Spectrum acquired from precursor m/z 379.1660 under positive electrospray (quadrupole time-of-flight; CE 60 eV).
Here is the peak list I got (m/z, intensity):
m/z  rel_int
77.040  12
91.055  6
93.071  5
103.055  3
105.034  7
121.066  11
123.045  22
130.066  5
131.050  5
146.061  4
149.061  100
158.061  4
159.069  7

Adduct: [M+H]+
Formula: C22H22N2O4
Smiles: CCN(Cc1ccc2c(c1)OCCO2)C(=O)Cn1ccc(=O)c2ccccc21
Name: N-[(2,3-dihydro-1,4-benzodioxin-6-yl)methyl]-N-ethyl-2-(4-oxo-1,4-dihydroquinolin-1-yl)acetamide
